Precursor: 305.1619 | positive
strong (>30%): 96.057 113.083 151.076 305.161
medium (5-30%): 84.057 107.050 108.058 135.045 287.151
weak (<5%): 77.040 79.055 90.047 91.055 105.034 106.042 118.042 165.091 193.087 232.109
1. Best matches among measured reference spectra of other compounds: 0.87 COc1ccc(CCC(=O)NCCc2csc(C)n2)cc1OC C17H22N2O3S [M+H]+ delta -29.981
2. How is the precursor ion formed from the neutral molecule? [M+H]+
3. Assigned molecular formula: C15H20N4O3
4. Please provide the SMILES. COc1ccc(CCC(=O)NCc2n[nH]c(C)n2)cc1OC
5. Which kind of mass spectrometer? Bruker timsTOF Pro 2
6. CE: stepped 20/40/60 eV
7. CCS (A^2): 163.8
